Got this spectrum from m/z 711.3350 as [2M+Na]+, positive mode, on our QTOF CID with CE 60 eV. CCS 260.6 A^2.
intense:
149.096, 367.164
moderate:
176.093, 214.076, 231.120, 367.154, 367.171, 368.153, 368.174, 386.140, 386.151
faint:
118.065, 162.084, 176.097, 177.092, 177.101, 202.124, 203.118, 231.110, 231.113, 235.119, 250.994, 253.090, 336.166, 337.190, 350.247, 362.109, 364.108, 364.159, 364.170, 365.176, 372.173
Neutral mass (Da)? 344.1736
Identify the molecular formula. C19H24N2O4
How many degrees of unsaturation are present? 9
What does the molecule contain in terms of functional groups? amide, methoxy, benzene ring, furan
SMILES: COc1c(C)cc(CN(C)C(=O)C(C)NC(=O)c2ccoc2)cc1C
